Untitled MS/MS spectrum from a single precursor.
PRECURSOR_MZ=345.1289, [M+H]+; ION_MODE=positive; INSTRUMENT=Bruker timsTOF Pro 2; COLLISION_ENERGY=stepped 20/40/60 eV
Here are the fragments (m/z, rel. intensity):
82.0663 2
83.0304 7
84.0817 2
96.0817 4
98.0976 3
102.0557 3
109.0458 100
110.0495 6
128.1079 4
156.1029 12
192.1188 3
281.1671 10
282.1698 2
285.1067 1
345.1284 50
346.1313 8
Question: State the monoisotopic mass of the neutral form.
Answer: 344.1206
Question: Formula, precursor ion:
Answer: C15H22FN2O4S+
Question: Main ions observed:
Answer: 156.1029 C8H14NO2+; 128.1079 C7H14NO+; 109.0458 C7H6F+; 102.0557 C4H8NO2+; 96.0817 C6H10N+
Question: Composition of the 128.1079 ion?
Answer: C7H14NO+
Question: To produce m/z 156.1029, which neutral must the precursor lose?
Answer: C7H8FNO2S
Question: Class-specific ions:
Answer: 109.0458 = fluorobenzyl
Question: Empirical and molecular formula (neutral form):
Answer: C15H21FN2O4S
Question: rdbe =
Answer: 6
Question: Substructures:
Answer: amide, methoxy, sulfonamide, benzene ring, piperidine, aryl fluoride
Question: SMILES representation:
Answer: COCC(=O)N1CCC(NS(=O)(=O)Cc2cccc(F)c2)CC1
